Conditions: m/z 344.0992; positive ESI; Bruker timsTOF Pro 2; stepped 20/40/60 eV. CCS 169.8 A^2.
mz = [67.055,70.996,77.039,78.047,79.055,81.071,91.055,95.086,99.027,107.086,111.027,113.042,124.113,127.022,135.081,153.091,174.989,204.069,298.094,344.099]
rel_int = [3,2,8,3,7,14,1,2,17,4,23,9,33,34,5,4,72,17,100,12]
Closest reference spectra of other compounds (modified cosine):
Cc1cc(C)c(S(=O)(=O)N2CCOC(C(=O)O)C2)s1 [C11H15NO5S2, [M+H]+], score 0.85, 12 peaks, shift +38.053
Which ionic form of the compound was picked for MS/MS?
[M+H]+
Which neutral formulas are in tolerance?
C16H17N5S2 (-1.8 ppm), C15H21NO4S2 (+2.1 ppm), C11H14F5N5S (+8.5 ppm), C15H18FNO5S (+8.6 ppm); 84 CHNOPSFCl formulas within 10 ppm
Which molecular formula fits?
C15H21NO4S2
Structure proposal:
Cc1cc(C)c(S(=O)(=O)N2C(C(=O)O)CC3CCCCC32)s1
